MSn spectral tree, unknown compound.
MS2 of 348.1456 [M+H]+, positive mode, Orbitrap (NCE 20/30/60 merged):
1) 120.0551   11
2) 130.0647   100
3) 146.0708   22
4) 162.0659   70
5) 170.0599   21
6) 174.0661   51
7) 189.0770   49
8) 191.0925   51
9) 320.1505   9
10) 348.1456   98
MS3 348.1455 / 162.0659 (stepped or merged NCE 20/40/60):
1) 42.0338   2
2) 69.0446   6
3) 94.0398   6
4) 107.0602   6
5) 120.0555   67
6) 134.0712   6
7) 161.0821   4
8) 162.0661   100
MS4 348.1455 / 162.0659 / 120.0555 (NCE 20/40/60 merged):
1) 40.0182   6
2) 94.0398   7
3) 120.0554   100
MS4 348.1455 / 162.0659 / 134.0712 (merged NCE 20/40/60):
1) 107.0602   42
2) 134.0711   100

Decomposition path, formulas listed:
C19H18N5O2+, minus C11H10N2O gives C8H8N3O+, minus C2H2O gives C6H6N3+
C19H18N5O2+, minus C11H10N2O gives C8H8N3O+, minus CO gives C7H8N3+
FORMULA	C19H17N5O2
SMILES	c1[nH]c2ccccc2c1CC(=O)N1CCc2nc3cc[nH]n3c(=O)c2C1
